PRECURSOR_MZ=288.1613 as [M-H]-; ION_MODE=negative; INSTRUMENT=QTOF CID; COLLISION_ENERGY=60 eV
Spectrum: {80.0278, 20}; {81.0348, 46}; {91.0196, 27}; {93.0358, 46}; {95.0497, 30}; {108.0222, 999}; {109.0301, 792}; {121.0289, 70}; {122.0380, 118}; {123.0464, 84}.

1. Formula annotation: C17H23NO3
2. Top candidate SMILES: C1CC2CC1CC2C(C)NC(=O)COc1ccccc1O
